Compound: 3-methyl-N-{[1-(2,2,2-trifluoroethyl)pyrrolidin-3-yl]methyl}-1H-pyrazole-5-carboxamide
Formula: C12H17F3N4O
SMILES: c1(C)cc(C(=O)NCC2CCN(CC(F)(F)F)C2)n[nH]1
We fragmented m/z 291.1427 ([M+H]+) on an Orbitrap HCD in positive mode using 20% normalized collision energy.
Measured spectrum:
m=291.1430 h=100; m=111.0551 h=18; m=122.0712 h=13; m=273.1326 h=12; m=164.0681 h=12; m=166.0838 h=7; m=124.0868 h=4
